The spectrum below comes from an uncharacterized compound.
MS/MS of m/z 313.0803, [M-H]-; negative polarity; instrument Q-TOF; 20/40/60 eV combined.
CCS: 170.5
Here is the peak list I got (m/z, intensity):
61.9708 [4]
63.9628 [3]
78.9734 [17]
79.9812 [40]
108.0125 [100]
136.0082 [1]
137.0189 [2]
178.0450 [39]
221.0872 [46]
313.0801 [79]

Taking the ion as [M-H]-, the neutral mass is 313.0803 + 1.0073 = 314.0876 Da.
Mass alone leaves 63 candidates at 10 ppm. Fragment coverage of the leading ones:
C12H18N4O2S2 +1.5 ppm, 100%
C9H19FN4O3S2 -2.2 ppm, 100%
C11H23ClN2O2S2 -4.4 ppm, 100%
Parsimony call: C12H18N4O2S2 (+1.5 ppm, RDBE 6) beats C9H19FN4O3S2, which covers the fragments equally but needs more heteroatom kinds.
Which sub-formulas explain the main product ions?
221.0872 C10H13N4S-, loss of C2H4O2S
178.0450 C8H8N3S-, loss of C4H9NO2S
108.0125 C2H6NO2S-, loss of C10H11N3S
79.9812 H2NO2S-, loss of C12H15N3S
78.9734 HNO2S-, loss of C12H16N3S
63.9628 O2S-, loss of C12H17N4S
61.9708 NOS-, loss of C12H17N3OS
Solution: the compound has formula C12H18N4O2S2 and SMILES O=S(=O)(CC)NCCNc1nc(C)nc2scc(C)c12.
